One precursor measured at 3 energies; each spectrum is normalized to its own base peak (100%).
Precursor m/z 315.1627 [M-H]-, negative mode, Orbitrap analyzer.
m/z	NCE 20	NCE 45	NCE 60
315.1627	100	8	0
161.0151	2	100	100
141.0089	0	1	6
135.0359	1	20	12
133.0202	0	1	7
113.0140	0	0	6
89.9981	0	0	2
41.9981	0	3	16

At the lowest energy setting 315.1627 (C17H20FN4O-) is the base peak; at the highest, 161.0151 (C8H2FN2O-) is.
{"formula": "C17H21FN4O", "smiles": "N#Cc1cc(NC(=O)N2CCC(CN3CCCC3)C2)ccc1F"}
